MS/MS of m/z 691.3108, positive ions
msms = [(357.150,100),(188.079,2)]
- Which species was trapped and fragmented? [2M+Na]+
- Molecular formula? C17H20F2N4O
- Fragmentation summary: 357.150 C17H20F2N4NaO+
- In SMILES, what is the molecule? Cc1cnn(CCCNC(=O)N2CCc3c(F)cc(F)cc3C2)c1
- Which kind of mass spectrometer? Bruker timsTOF Pro 2
- Which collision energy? 20/40/60 eV combined
- Collision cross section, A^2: 249.5
